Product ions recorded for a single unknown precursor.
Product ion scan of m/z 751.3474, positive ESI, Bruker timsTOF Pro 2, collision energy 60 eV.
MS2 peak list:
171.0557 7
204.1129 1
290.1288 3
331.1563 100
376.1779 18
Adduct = [2M+H]+
Formula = C21H21N5O2
Smiles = NC(=O)CN1CCc2ccc(NC(=O)c3ccn(-c4ccccc4)n3)cc2C1
